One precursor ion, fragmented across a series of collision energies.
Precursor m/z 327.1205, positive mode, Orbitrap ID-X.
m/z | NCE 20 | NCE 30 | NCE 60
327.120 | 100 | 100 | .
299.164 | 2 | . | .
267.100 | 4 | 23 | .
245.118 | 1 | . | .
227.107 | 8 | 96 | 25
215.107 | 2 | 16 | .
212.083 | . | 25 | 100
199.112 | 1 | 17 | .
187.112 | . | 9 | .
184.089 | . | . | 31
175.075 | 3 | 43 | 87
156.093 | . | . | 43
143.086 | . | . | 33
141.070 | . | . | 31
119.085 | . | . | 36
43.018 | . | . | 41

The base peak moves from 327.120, C17H20NaO5+, at the lowest energy to 212.083, C14H12O2+, at the highest.
{"adduct": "[M+Na]+", "fragments": "267.100 C15H16NaO3+; 227.107 C15H15O2+; 215.107 C14H15O2+; 212.083 C14H12O2+; 199.112 C14H15O+; 184.089 C13H12O+; 175.075 C11H11O2+; 119.085 C9H11+", "formula": "C17H20O5", "class": "Naphthofurans", "name": "1,10-Epoxydecompositin", "smiles": "CC(=O)OC1c2c(C)coc2C(=O)C23OC2CCC(C)C13C"}
